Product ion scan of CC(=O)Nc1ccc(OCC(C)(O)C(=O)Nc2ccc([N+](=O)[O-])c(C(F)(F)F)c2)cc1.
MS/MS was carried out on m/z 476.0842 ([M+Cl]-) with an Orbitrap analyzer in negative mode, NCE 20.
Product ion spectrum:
Product m/z | int
440.105 | 100
261.048 | 11
150.056 | 10
289.043 | 2
